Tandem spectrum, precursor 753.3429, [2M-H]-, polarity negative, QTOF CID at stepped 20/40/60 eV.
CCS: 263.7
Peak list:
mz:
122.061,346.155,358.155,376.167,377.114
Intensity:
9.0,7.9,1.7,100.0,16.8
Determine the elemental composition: C22H23N3O3
Canonical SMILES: Cc1ccc(NC(=O)C2CCOC2c2cnn(Cc3ccccc3)c2)c(O)c1
